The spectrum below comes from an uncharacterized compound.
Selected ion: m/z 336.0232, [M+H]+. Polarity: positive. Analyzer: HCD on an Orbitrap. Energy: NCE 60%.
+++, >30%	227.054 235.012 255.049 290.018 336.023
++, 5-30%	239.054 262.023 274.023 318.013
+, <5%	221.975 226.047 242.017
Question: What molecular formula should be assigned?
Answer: C16H8ClF2NO3
Question: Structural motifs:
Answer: carboxylic acid, benzene ring, pyridine, aryl fluoride, aryl chloride
Question: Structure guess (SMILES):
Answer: O=C(O)c1cn(-c2ccc(F)cc2)c2cc(Cl)c(F)cc2c1=O
